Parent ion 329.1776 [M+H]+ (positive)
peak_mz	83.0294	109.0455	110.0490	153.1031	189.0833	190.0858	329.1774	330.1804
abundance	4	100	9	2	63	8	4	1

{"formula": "C18H21FN4O", "precursor_ion": "C18H22FN4O+", "rdbe": "10", "smiles": "O=C(NC1CN(Cc2cnn(Cc3ccc(F)cc3)c2)C1)C1CC1", "instrument": "Bruker timsTOF Pro 2", "collision_energy": "20/40/60 eV combined", "ccs": "169.9"}
